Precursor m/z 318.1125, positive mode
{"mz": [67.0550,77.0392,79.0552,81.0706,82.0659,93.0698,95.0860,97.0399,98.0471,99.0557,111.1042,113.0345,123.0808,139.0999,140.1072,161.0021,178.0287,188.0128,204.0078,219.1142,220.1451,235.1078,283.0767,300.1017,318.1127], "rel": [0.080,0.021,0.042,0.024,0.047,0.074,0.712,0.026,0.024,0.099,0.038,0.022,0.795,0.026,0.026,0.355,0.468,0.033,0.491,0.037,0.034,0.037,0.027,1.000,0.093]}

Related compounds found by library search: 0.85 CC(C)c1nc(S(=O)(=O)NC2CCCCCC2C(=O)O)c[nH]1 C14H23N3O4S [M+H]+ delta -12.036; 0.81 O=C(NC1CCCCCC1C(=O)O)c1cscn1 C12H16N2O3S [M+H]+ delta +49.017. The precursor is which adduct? [M+H]+. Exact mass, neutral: 317.1045. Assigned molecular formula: C12H19N3O5S. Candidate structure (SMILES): Cc1onc(N)c1S(=O)(=O)NC1CCCCCC1C(=O)O. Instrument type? Bruker timsTOF Pro 2. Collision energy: 20/40/60 eV combined. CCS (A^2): 168.0.
